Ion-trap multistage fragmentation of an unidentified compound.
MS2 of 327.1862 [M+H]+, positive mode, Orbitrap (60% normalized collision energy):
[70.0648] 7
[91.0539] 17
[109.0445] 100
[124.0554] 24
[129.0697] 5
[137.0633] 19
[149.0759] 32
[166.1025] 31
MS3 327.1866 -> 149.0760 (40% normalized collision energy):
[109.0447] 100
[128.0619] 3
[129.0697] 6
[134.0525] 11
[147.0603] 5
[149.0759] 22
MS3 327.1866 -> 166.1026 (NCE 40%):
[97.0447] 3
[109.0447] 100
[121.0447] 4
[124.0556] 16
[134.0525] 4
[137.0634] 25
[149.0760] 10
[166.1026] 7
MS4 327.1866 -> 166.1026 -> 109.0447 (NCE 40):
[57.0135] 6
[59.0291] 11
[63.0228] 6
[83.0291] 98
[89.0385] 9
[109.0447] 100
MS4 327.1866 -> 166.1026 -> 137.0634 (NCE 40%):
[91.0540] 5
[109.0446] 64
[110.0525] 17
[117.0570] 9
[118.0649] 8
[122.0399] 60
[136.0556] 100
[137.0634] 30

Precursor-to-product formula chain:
C20H24FN2O+ -(C10H14N2O)-> C10H10F+
C20H24FN2O+ -(C10H11NO)-> C10H13FN+ -(C3H7N)-> C7H6F+
C20H24FN2O+ -(C10H11NO)-> C10H13FN+ -(C2H5)-> C8H8FN+
Candidate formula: C20H23FN2O. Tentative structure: O=C(NCCCc1ccccc1)NCC1(c2ccc(F)cc2)CC1.
